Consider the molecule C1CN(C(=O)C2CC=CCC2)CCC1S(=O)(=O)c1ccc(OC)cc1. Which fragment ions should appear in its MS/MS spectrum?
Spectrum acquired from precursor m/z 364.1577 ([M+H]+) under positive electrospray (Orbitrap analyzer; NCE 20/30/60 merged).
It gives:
**strong** 256.1000 364.1570 81.0695 84.0804
**medium** 79.0538 56.0492 55.0539
**weak** 109.0646 82.0649 53.0383
